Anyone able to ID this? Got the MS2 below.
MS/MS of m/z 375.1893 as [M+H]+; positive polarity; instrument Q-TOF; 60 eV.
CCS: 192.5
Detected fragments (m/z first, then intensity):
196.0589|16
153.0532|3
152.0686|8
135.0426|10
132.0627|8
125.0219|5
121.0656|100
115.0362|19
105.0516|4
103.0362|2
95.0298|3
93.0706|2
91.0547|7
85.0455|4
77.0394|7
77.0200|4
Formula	C18H25F3N2O3
Smiles	CCCOc1ccc(CNC(=O)N2CCC(O)(C(F)(F)F)CC2)c(C)c1
Name	4-hydroxy-N-[(2-methyl-4-propoxyphenyl)methyl]-4-(trifluoromethyl)piperidine-1-carboxamide
